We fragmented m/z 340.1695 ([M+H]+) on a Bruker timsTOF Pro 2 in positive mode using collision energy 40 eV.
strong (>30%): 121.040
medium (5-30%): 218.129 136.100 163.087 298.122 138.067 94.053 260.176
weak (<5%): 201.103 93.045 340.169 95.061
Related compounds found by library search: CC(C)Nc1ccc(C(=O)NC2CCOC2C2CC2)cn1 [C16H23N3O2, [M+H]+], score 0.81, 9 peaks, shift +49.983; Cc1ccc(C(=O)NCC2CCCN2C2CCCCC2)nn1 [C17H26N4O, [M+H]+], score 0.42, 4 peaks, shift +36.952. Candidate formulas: C16H22F5NO (+0.2 ppm), C16H25N3O3S (+1.7 ppm), C18H23F2NO3 (-7.0 ppm), C13H27Cl2N5O (+8.7 ppm); 41 CHNOPSFCl formulas within 10 ppm. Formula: C16H25N3O3S. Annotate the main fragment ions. 218.129 C12H16N3O+; 136.100 C8H12N2+; 121.040 C6H5N2O+. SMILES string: c1cc(NC(C)C)ncc1C(=O)NC1CCCCC1S(C)(=O)=O.
